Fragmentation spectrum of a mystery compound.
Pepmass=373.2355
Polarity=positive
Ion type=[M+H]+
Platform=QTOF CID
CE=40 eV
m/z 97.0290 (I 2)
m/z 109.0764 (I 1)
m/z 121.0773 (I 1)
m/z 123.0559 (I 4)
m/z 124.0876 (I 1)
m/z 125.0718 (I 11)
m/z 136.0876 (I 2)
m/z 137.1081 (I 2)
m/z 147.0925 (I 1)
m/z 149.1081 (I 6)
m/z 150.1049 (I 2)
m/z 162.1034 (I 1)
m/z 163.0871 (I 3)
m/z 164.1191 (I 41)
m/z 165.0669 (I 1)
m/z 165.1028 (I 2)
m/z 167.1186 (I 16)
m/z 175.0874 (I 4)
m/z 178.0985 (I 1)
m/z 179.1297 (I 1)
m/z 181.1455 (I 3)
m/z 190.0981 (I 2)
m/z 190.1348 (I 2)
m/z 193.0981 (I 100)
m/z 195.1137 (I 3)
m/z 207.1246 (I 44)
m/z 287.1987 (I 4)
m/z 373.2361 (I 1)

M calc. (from [M+H]+): 373.2355 - 1.0073 = 372.2282 Da
Note: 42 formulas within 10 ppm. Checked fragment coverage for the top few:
C16H29FN6O3 -0.8 ppm, 100%
C17H33N4O3P -2.2 ppm, 99%
C19H28N6O2 +2.3 ppm, 100%
C16H32N6O2S -6.8 ppm, 96%
Tie-break: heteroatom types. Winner C19H28N6O2 (+2.3 ppm, RDBE 9); runner-up C16H29FN6O3 needs more element kinds.
The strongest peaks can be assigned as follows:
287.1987 C15H23N6+, loss of C4H6O2
207.1246 C10H15N4O+, loss of C9H14N2O
193.0981 C10H13N2O2+, loss of C9H16N4
175.0874 C10H11N2O+, loss of C9H18N4O
167.1186 C9H15N2O+, loss of C10H14N4O
164.1191 C9H14N3+, loss of C10H15N3O2
149.1081 C9H13N2+, loss of C10H16N4O2
125.0718 C6H9N2O+, loss of C13H20N4O
123.0559 C6H7N2O+, loss of C13H22N4O
These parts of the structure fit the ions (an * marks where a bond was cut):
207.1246 *C(=O)N1CCC(c2n[nH]c(CC)n2)CC1
193.0981 *C(=O)C1CCOC1c1nccn1CC
167.1186 *C1CCOC1c1nccn1CC
164.1191 *CCC(CC*)c1n[nH]c(CC)n1
Spectrum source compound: CCc1nc(C2CCN(C(=O)C3CCOC3c3nccn3CC)CC2)n[nH]1, C19H28N6O2.
